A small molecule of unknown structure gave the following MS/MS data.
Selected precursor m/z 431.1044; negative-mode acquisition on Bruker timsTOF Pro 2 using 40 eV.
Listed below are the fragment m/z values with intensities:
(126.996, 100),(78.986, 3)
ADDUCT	[M+HCOO]-
NEUTRAL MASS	386.1067
PRECURSOR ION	C18H24ClN2O6S-
FRAGMENTS	126.996 C6H4ClO-; 78.986 CH3O2S-
FORMULA	C17H23ClN2O4S
SMILES	CS(=O)(=O)CC1(CNC(=O)N2CCC(Oc3cccc(Cl)c3)C2)CC1
